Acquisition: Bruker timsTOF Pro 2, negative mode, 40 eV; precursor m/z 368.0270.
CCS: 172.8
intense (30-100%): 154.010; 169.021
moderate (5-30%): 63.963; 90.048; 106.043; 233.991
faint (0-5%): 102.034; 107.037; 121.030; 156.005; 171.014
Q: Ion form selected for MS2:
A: [M-H]-
Q: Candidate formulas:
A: C15H15NO6S2 (+0.5 ppm), C8H12F5N5O2S2 (-2.7 ppm), C10H16ClN5O4S2 (+2.9 ppm), C13H18ClFNO4PS (-6.5 ppm), C9H11ClF2N7O3P (+6.8 ppm); 157 CHNOPSFCl formulas within 10 ppm
Q: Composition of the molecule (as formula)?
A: C15H15NO6S2
Q: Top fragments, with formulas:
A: 233.991 C7H8NO4S2-, 169.021 C7H7NO2S-, 154.010 C7H6O2S-
Q: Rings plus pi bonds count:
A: 9
Q: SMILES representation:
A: CS(=O)(=O)c1ccc(S(=O)(=O)NCc2ccc(C(=O)O)cc2)cc1
